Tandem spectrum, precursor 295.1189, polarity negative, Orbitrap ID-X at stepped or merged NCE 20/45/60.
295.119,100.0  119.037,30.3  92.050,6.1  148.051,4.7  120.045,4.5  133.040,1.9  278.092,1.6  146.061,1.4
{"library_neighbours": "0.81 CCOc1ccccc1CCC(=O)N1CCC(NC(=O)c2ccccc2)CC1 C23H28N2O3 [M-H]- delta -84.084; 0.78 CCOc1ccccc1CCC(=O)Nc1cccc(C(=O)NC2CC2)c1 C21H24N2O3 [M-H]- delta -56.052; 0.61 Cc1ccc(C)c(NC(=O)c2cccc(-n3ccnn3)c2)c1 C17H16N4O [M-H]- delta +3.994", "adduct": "[M-H]-", "candidate_formulas": "C9H21FN6S2 (+2.9 ppm), C8H17F5N4O2 (-3.3 ppm), C16H16N4O2 (-3.9 ppm); 16 CHNOPSFCl formulas within 5 ppm", "formula": "C16H16N4O2", "smiles": "Cc1cc(N=Nc2ccc3c(c2)CCC(=O)N3)c(N)cc1O"}
